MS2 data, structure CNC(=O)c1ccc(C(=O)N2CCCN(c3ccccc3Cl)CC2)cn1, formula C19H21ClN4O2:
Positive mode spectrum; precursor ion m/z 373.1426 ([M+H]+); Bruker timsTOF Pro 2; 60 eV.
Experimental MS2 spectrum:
MZ 92.050, abundance 1000
MZ 120.045, abundance 845
MZ 138.011, abundance 457
MZ 106.029, abundance 424
MZ 147.056, abundance 308
MZ 78.034, abundance 290
MZ 119.061, abundance 264
MZ 152.027, abundance 243
MZ 163.051, abundance 232
MZ 108.044, abundance 199
MZ 140.026, abundance 195
MZ 154.042, abundance 189
MZ 119.073, abundance 189
MZ 80.049, abundance 183
MZ 192.059, abundance 166
MZ 130.066, abundance 165
MZ 125.016, abundance 155
MZ 111.000, abundance 149
MZ 118.053, abundance 135
CCS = 188.4
